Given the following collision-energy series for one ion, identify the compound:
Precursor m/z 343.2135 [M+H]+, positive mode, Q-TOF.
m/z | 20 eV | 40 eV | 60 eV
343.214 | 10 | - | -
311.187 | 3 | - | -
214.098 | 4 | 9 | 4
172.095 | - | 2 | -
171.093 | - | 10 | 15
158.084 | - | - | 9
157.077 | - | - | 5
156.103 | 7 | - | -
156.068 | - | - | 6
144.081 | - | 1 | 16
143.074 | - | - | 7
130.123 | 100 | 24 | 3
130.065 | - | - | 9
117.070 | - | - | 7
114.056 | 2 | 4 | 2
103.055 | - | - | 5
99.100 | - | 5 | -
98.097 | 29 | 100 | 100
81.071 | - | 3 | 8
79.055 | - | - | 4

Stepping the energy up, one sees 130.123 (C7H16NO+) lose its lead to 98.097 (C6H12N+).
Question: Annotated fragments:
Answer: 171.093 C11H11N2+; 130.123 C7H16NO+; 98.097 C6H12N+
Question: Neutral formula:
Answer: C19H26N4O2
Question: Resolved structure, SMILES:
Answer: COC1CCN(C(=O)NCCc2ccc(-n3cccn3)cc2)C(C)C1
